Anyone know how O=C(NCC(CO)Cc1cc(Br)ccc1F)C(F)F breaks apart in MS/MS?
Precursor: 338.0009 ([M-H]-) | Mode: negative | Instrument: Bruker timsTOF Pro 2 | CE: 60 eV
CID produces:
│ m/e │ relative abundance (%) │
│ 78.919 │ 100 │
│ 94.010 │ 7 │
│ 94.994 │ 10 │
